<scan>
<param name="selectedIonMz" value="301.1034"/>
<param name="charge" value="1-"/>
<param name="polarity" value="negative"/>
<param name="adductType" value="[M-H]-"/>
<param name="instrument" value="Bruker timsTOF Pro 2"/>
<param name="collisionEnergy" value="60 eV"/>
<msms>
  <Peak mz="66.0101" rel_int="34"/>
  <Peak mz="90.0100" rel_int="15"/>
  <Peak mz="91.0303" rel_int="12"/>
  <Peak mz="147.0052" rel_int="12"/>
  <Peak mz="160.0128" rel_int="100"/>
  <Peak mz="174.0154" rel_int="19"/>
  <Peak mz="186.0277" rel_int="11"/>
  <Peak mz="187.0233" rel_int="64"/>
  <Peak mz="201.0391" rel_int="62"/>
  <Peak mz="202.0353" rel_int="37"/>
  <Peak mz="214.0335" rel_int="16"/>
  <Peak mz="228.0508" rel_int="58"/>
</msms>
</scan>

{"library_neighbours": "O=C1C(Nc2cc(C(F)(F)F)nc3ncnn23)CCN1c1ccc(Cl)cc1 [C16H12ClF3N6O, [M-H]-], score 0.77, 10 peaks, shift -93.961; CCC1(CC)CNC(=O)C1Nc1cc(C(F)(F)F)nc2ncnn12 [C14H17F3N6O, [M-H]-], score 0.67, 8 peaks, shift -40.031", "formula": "C11H13F3N6O", "fragments": "228.0508 C8H5F3N5-; 214.0335 C7H3F3N5-; 202.0353 C6H3F3N5-; 201.0391 C7H4F3N4-; 187.0233 C6H2F3N4-", "groups": "amide, pyrimidine, trifluoromethyl", "name": "N,N-dimethyl-2-{[5-(trifluoromethyl)-[1,2,4]triazolo[1,5-a]pyrimidin-7-yl]amino}propanamide", "smiles": "CC(Nc1cc(C(F)(F)F)nc2ncnn12)C(=O)N(C)C"}
